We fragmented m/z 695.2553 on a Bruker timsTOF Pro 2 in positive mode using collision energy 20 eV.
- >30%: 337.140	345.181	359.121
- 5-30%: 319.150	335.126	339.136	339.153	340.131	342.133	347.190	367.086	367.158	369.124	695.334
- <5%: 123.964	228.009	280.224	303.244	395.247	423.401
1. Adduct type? [2M+Na]+
2. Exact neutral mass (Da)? 336.1319
3. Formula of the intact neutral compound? C14H22F2N2O3S
4. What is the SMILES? O=C(NC1CC1)C1CCCN1S(=O)(=O)CC1CCCC1(F)F
5. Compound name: N-cyclopropyl-1-[(2,2-difluorocyclopentyl)methanesulfonyl]pyrrolidine-2-carboxamide
